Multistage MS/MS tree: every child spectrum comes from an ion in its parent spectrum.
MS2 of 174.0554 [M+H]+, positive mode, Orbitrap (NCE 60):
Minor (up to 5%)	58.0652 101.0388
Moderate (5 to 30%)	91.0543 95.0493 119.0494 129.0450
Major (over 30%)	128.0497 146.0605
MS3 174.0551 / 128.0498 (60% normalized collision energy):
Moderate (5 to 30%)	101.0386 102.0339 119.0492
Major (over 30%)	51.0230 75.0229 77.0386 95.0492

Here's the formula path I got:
C10H8NO2+, minus CH2O2 gives C9H6N+
formula: C10H7NO2
smiles: O=C(O)c1ccc2ccccc2n1
name: Quinoline-2-carboxylic acid
